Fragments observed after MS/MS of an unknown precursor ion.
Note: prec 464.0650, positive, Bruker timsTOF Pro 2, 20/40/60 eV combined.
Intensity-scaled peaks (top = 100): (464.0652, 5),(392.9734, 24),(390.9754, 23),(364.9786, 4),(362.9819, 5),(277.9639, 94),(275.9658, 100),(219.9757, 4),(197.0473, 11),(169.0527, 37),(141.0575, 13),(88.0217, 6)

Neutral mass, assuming [M+H]+: 464.0650 - 1.0073 = 463.0577 Da.
Allowing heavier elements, C20H22BrN3O3S fits at +2.6 ppm (RDBE 11).
So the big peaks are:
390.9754 C16H12BrN2O3S+, loss of C4H11N
275.9658 C12H7BrNO2+, loss of C8H16N2OS
219.9757 C10H7BrN+, loss of C10H16N2O3S
197.0473 C12H7NO2+, loss of C8H16BrN2OS
169.0527 C11H7NO+, loss of C9H16BrN2O2S
88.0217 C3H6NS+, loss of C17H17BrN2O3
Assign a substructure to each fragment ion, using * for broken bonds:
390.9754 *C(=O)C1CSCN1C(=O)c1ccc(Oc2cccc(Br)c2)nc1
275.9658 *C(=O)c1ccc(Oc2cccc(Br)c2)nc1
197.0473 *C(=O)c1ccc(Oc2cccc(*)c2)nc1
169.0527 *c1ccc(Oc2cccc(*)c2)nc1
Best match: CC(C)(C)NC(=O)C1CSCN1C(=O)c1ccc(Oc2cccc(Br)c2)nc1 [C20H22BrN3O3S]
